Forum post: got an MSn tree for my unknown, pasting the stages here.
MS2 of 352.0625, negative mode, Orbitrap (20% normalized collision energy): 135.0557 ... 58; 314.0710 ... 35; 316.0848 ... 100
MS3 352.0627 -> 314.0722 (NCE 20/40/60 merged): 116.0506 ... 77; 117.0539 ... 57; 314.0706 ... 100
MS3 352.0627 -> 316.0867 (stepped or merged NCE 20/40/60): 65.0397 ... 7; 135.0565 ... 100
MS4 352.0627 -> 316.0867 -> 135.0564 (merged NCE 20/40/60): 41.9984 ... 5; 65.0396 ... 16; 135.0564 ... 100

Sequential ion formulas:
C16H16Cl2N3O2- -(ClH3)-> C16H13ClN3O2-
C16H16Cl2N3O2- -(ClH)-> C16H15ClN3O2- -(C9H8ClNO)-> C7H7N2O-
State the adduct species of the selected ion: [M+Cl]-
Best-fit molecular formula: C16H16ClN3O2
Report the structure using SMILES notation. O=C(NCCn1cnc(C2CC2)cc1=O)c1ccc(Cl)cc1
